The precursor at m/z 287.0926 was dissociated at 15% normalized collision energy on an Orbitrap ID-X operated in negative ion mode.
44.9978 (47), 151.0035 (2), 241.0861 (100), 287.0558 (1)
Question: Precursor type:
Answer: [M+HCOO]-
Question: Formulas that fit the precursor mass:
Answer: C15H14O3 (+0.4 ppm), C7H16ClFN4O2 (-0.8 ppm), C13H16F2S (+1.3 ppm), C8H20ClN2O2P (-2.9 ppm), C9H15N4O2P (+4.7 ppm); 12 CHNOPSFCl formulas within 5 ppm
Question: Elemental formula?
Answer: C15H14O3
Question: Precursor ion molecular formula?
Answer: C16H15O5-
Question: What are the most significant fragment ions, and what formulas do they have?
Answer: 241.0861 C15H13O3-
Question: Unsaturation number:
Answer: 9
Question: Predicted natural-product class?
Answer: Shikimates and Phenylpropanoids / Stilbenoids
Question: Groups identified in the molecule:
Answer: phenol; methoxy; benzene ring
Question: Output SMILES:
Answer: COc1cc(O)cc(C=Cc2cccc(O)c2)c1
Question: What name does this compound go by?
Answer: Thunalbene
Question: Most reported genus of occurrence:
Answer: Pholidota
